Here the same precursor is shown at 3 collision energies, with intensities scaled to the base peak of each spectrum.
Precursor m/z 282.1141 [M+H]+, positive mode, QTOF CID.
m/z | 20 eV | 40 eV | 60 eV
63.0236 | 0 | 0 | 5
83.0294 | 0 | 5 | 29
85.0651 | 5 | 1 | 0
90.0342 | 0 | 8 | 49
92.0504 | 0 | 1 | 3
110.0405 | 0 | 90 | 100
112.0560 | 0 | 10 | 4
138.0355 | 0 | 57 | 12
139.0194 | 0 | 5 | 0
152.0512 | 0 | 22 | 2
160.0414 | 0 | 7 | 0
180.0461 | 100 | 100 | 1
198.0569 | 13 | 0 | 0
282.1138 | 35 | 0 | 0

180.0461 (C9H7FNO2+) is most intense at low collision energy but is overtaken by 110.0405 (C6H5FN+) at high collision energy.
Formula: C14H16FNO4
Smiles: CC(=O)Nc1cc(C(=O)OCC2(C)COC2)ccc1F
